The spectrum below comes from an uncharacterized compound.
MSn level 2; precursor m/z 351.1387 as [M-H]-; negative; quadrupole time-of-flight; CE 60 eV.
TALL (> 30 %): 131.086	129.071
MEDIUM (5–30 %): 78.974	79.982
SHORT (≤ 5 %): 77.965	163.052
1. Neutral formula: C17H24N2O4S
2. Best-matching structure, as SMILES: Cc1cccc(C2CN(S(=O)(=O)N(C)CC3CC3)CC2C(=O)O)c1
